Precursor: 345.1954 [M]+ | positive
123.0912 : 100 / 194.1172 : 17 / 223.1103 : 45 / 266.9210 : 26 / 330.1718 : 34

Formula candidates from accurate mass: C18H32FNS2 (-0.2 ppm), C21H23N5 (+1.7 ppm), C13H24F5N5 (+2.2 ppm), C13H27N7O2S (+3.6 ppm), C12H29ClFN5O3 (+4.8 ppm); 14 CHNOPSFCl formulas within 5 ppm. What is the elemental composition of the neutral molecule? C21H23N5. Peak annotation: 330.1718 C20H20N5+, 223.1103 C14H13N3+, 123.0912 C7H11N2+. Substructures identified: aniline nitrogen; benzene ring; pyridine; imidazole; pyrazole. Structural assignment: Cc1cccn2cc(-c3ccc(NC(C)c4cc(C)n(C)n4)cc3)nc12. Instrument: Orbitrap ID-X. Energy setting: stepped or merged NCE 20/60.
